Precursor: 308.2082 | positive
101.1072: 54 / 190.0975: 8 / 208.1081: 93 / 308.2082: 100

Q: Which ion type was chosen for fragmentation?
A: [M+H]+
Q: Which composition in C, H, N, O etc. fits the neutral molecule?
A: C15H25N5O2
Q: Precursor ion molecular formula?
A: C15H26N5O2+
Q: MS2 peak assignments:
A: 208.1081 C10H14N3O2+, 190.0975 C10H12N3O+, 101.1072 C5H13N2+
Q: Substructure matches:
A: amide; methoxy; tertiary amine; piperazine; pyrimidine
Q: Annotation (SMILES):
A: COc1nccc(C(=O)NCC(C)(C)N2CCN(C)CC2)n1
Q: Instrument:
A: Orbitrap ID-X
Q: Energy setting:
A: NCE 20%
